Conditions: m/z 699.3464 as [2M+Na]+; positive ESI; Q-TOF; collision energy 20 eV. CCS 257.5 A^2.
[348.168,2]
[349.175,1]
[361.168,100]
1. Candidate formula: C16H26N4O2S
